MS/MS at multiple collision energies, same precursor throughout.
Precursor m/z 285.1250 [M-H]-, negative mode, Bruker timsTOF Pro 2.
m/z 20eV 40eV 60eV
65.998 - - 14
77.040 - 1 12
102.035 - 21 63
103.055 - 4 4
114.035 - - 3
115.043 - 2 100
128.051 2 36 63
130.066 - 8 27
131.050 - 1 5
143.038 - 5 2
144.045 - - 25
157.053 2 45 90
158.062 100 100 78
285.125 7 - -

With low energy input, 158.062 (C10H8NO-) is the prominent product ion; with high energy input, 115.043 (C8H5N-) is.
{"fragments": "158.062 C10H8NO-; 157.053 C10H7NO-; 144.045 C9H6NO-; 130.066 C9H8N-; 128.051 C9H6N-; 115.043 C8H5N-; 65.998 C3NO-", "formula": "C16H18N2O3", "smiles": "Cn1c(C(=O)NCC2CCCO2)cc(=O)c2ccccc21", "name": "1-methyl-4-oxo-N-[(oxolan-2-yl)methyl]-1,4-dihydroquinoline-2-carboxamide"}
